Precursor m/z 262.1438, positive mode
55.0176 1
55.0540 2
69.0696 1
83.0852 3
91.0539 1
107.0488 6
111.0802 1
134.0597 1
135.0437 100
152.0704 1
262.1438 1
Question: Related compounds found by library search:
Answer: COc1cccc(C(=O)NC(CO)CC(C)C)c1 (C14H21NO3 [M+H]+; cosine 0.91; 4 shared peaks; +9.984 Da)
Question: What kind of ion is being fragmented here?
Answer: [M+H]+
Question: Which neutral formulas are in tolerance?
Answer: C15H19NO3 (+0.1 ppm), C8H19N7OS (-2.5 ppm), C10H20ClN5O (+3.4 ppm); 6 CHNOPSFCl formulas within 5 ppm
Question: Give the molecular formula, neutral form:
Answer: C15H19NO3
Question: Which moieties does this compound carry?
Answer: carboxylic acid; amide; benzene ring
Question: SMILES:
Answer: O=C(CCC1CCC1)NCc1ccc(C(=O)O)cc1
Question: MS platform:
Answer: Orbitrap ID-X
Question: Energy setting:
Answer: 30% (normalized)
